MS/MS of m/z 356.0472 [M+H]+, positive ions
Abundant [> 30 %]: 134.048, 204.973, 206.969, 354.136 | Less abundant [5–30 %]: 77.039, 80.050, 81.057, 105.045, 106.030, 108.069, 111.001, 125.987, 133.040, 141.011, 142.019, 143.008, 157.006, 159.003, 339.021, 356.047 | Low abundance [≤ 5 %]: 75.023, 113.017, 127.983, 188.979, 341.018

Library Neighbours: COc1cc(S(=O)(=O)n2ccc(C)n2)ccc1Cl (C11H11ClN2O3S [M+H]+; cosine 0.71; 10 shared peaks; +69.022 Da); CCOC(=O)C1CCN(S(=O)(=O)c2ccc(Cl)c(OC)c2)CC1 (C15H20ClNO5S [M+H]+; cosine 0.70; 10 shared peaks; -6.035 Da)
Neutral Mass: 355.0394
Formula: C14H14ClN3O4S
Fragments: 204.973 C7H6ClO3S+; 141.011 C7H6ClO+; 133.040 C7H5N2O+; 108.069 C6H8N2+; 77.039 C6H5+
Diagnostic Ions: 77.039 = phenyl
Rdbe: 9
Smiles: COc1ccc(S(=O)(=O)Nc2cccc(NC(N)=O)c2)cc1Cl
Instrument: Bruker timsTOF Pro 2
Collision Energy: 20/40/60 eV combined
Ccs: 183.9
